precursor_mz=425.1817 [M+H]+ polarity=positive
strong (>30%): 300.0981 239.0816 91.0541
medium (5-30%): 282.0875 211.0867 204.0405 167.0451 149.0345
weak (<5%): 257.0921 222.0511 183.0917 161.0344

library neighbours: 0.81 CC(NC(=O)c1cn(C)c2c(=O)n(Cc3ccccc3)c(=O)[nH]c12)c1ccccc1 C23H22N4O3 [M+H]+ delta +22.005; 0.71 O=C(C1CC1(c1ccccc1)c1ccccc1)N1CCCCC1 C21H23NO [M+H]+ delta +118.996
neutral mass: 424.1747
candidate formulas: C22H24N4O5 (-0.6 ppm), C14H29Cl2F3N6O (+2.9 ppm), C15H21F5N8O (-3.4 ppm); 80 CHNOPSFCl formulas within 5 ppm
formula: C22H24N4O5
diagnostic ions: 91.0541 = benzyl/tropylium
smiles: COC(=O)C1CCN(C(=O)c2cn(C)c3c(=O)n(Cc4ccccc4)c(=O)[nH]c23)CC1
instrument: Orbitrap ID-X
collision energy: 60% (normalized)
